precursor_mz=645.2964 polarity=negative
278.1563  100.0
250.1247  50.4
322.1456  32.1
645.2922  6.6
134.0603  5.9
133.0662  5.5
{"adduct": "[2M-H]-", "formula": "C20H21NO3", "fragments": "322.1456 C20H20NO3-; 278.1563 C19H20NO-; 250.1247 C17H16NO-; 134.0603 C8H8NO-", "groups": "carboxylic acid; amide; benzene ring", "smiles": "Cc1ccccc1C1(NC(=O)c2cccc(CC(=O)O)c2)CCC1", "instrument": "Bruker timsTOF Pro 2", "collision_energy": "stepped 20/40/60 eV", "ccs": "250.2"}
